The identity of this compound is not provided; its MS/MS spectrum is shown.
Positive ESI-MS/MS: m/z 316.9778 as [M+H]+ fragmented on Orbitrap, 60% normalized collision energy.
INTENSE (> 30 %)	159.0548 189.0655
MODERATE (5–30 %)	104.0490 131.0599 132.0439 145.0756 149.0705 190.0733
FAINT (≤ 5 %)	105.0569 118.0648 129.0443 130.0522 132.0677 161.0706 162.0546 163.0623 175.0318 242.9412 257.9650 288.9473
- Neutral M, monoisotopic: 315.9709
- Elemental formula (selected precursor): C10H10IN2O2+
- Major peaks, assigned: 190.0733 C10H10N2O2+; 189.0655 C10H9N2O2+; 159.0548 C9H7N2O+; 149.0705 C8H9N2O+; 131.0599 C8H7N2+
- Formula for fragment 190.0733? C10H10N2O2+
- Which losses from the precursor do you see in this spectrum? I (an iodine radical) to 190.0733, HI (hydrogen iodide) to 189.0655
- Formula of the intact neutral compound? C10H9IN2O2
- Anyone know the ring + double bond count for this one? 7
- Does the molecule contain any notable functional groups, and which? ester; methoxy; benzene ring; pyrazole
- Assigned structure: COC(=O)c1ccc2c(I)n(C)nc2c1
